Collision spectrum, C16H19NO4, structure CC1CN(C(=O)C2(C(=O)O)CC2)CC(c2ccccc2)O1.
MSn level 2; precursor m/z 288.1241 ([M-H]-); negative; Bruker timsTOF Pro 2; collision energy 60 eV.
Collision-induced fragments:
"peak_mz","Relative intensity","annotation"
"85.029","100","C4H5O2-"
"119.051","40","C8H7O-"
"101.039","35","C8H5-"
"117.035","32","C8H5O-"
"91.054","7","C7H7-"
Ion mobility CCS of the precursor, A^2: 170.7
